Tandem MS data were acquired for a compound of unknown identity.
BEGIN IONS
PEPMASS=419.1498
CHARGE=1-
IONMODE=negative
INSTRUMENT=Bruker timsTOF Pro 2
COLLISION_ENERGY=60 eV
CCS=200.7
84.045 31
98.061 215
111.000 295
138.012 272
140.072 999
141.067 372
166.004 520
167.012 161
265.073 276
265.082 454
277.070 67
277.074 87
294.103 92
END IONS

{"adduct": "[M-H]-", "formula": "C20H25ClN4O4", "smiles": "O=C(CN1CCCC1=O)NCC(NC(=O)CN1CCCC1=O)c1ccc(Cl)cc1"}
